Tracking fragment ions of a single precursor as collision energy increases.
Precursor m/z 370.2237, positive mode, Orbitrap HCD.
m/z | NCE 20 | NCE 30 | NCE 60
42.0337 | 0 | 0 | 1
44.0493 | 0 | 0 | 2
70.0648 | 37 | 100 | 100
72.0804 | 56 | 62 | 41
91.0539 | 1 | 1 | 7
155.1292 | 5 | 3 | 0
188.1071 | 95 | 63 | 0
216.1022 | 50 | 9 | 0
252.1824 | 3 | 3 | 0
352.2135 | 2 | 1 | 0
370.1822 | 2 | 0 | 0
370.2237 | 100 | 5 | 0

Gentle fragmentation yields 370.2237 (C20H28N5O2+) as the main ion, while stronger fragmentation makes 70.0648 (C4H8N+) the main ion.
Give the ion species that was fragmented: [M+H]+
Q: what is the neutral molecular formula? C20H27N5O2
Please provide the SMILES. CN(C)CCn1ccc(NC(=O)C2CCCN2C(=O)Cc2ccccc2)n1
